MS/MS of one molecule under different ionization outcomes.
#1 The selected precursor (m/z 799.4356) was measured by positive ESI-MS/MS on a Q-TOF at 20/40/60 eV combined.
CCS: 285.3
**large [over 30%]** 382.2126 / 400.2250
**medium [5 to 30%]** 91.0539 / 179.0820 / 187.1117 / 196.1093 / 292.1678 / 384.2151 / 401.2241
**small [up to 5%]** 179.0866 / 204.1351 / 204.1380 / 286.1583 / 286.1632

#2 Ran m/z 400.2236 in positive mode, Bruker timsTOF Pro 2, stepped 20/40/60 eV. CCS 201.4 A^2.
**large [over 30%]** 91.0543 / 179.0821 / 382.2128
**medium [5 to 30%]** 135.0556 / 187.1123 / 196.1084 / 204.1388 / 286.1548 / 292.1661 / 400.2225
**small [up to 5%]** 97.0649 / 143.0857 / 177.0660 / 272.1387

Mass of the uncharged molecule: 399.2142 from 799.4356 as [2M+H]+, 399.2163 from 400.2236 as [M+H]+.
- Give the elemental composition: C22H29N3O4
- Assigned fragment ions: from the [M+H]+ precursor, 382.2128 C22H28N3O3+; 204.1388 C13H18NO+; 179.0821 C9H11N2O2+; 135.0556 C7H7N2O+; 91.0543 C7H7+
- What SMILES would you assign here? CC1Cc2c(C(=O)N(Cc3ccccc3)CC3(O)CCOCC3)n[nH]c2C(C)O1
